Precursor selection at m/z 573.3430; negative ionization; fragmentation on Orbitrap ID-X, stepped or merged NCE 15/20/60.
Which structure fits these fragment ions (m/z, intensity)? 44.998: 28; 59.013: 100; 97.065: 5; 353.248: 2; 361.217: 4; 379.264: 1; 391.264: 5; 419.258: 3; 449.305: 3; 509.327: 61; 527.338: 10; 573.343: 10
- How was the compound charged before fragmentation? [M+HCOO]-
- Which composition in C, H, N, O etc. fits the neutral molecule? C32H48O6
- Which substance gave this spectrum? Alisol C monoacetate
- Can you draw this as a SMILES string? C12(C)CC(=O)C(C(C)CC(OC(C)=O)C3OC3(C)C)=C1CC(O)C1C3(C)CCC(=O)C(C)(C)C3CCC12C
